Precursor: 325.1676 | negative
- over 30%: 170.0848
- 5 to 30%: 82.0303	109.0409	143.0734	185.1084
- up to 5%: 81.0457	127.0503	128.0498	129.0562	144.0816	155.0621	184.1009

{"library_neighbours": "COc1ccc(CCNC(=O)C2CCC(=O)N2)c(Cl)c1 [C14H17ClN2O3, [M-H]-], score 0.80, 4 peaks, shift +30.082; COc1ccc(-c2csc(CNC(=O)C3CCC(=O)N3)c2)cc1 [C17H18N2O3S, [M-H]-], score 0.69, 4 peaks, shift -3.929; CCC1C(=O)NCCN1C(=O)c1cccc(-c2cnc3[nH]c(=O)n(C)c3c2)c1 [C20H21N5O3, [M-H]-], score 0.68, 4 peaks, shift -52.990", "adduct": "[M-H]-", "formula": "C18H22N4O2", "fragments": "185.1084 C12H13N2-, 170.0848 C11H10N2-, 143.0734 C10H9N-, 127.0503 C5H7N2O2-, 109.0409 C5H5N2O-, 82.0303 C4H4NO-, 81.0457 C4H5N2-", "smiles": "c1(-n2nc(C)cc2C)ccc(CCNC(=O)C2CCC(=O)N2)cc1", "instrument": "Bruker timsTOF Pro 2", "collision_energy": "60 eV", "ccs": "187.7"}
